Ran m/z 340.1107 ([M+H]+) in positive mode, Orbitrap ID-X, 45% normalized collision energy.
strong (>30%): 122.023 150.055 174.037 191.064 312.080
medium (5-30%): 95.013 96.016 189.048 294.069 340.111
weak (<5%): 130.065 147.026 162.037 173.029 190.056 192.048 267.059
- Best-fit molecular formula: C18H17N3O2S
- Structure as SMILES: CCOc1ccc(C(=O)NCc2cncc(-c3cccs3)c2)cn1
